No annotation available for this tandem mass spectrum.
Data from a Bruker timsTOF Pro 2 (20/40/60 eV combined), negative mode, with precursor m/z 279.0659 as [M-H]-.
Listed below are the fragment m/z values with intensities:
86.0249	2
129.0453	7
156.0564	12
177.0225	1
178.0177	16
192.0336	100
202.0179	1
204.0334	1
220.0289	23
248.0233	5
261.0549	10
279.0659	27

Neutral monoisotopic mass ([M-H]-): 279.0659 + 1.0073 = 280.0732 Da
Only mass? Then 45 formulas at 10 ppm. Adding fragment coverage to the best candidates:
C7H10F2N6O4 +0.1 ppm, 100%
C12H13ClN4O2 +1.7 ppm, 100%
C13H8N6O2 +8.2 ppm, 100%
Tie-break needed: C12H13ClN4O2 = C13H8N6O2 on fragment coverage. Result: C12H13ClN4O2 (+1.7 ppm, RDBE 8).
Given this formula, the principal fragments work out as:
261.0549 C12H10ClN4O-, loss of water (H2O)
248.0233 C11H7ClN3O2-, loss of methylamine (CH5N)
220.0289 C10H7ClN3O-, loss of C2H5NO
192.0336 C9H7ClN3-, loss of C3H5NO2
178.0177 C8H5ClN3-, loss of C4H7NO2
156.0564 C9H6N3-, loss of C3H6ClNO2
129.0453 C8H5N2-, loss of C4H7ClN2O2
It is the C12H13ClN4O2 compound drawn as CNC(=O)C(O)CNc1ccc2cc(Cl)cnc2n1.
